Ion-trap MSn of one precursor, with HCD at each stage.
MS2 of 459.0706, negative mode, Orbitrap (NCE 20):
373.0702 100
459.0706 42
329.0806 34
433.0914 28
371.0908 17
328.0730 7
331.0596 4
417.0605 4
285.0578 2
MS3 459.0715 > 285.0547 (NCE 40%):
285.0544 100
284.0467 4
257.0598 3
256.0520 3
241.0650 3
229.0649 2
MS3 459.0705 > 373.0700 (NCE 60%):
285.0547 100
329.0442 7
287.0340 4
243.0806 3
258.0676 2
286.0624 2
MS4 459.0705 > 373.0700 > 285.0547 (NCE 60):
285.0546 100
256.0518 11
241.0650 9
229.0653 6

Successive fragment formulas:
C25H15O9- -(C3H2O3)-> C22H13O6-
{"adduct": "[M-H]-", "formula": "C25H16O9", "class": "Organoheterocyclic compounds > Benzopyrans > 1-benzopyrans", "name": "5-Carboxyfluorescein diacetate", "smiles": "O(C(C)=O)c1ccc2c(c1)Oc1cc(OC(C)=O)ccc1C21OC(=O)c2cc(C(=O)O)ccc21"}
